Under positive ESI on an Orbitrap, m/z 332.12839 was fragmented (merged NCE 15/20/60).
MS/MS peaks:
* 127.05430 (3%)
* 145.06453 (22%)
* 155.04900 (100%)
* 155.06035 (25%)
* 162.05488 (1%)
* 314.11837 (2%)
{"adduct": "[M+H]+", "formula": "C21H17NO3", "smiles": "CN1C(=O)C(O)(CC(=O)c2cccc3ccccc23)c2ccccc21"}
